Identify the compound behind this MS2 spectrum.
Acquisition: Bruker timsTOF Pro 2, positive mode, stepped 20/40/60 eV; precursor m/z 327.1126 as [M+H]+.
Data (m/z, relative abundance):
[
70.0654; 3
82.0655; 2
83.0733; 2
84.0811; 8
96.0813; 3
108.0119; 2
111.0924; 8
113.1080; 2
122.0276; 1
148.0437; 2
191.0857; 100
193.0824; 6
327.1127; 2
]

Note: [M+H]+ assumed; M = 327.1126 - 1.0073 = 326.1053 Da.
Considering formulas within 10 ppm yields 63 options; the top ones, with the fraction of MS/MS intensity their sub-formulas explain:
C11H12F2N8O2 +0.6 ppm, 100%
C12H16FN6O2P -1.0 ppm, 100%
C13H18N4O4S +1.4 ppm, 100%
C13H16ClFN6O -1.5 ppm, 100%
C14H19FN4S2 +5.5 ppm, 100%
While C13H18N4O4S and C11H12F2N8O2 explain an equal share of the peaks, the assignment goes to C13H18N4O4S (+1.4 ppm, RDBE 7).
Diagnostic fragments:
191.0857 C7H15N2O2S+, loss of C6H4N2O2
111.0924 C6H11N2+, loss of C7H8N2O4S
96.0813 C6H10N+, loss of C7H9N3O4S
84.0811 C5H10N+, loss of C8H9N3O4S; tetrahydropyridinium (piperidine type)
The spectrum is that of N-(1-{[3-(furan-2-yl)-1,2,4-oxadiazol-5-yl]methyl}piperidin-3-yl)methanesulfonamide, C13H18N4O4S, SMILES CS(=O)(=O)NC1CCCN(Cc2nc(-c3ccco3)no2)C1.
